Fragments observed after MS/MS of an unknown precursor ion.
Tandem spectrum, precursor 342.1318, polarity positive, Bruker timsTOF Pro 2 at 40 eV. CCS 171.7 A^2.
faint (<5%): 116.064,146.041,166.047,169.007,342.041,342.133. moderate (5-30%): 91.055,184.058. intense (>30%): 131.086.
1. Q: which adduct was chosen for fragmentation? [M+H]+
2. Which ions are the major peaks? 184.058 C6H9F3NO2+; 166.047 C6H7F3NO+; 146.041 C6H6F2NO+; 131.086 C10H11+
3. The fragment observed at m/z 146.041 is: C6H6F2NO+
4. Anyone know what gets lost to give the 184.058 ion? C11H10O
5. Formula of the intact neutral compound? C17H18F3NO3
6. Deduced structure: O=C(C1CCCc2ccccc21)N1CCC(C(=O)O)(C(F)(F)F)C1
